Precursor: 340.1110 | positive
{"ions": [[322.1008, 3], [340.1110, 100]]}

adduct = [M+H]+
formula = C18H17N3O2S
groups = amide; benzene ring; thiophene; pyrimidine
smiles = c1cc(NC(C)=O)cc(Oc2nc(C)nc3sc4c(c23)CCC4)c1
instrument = Orbitrap ID-X
collision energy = NCE 20%
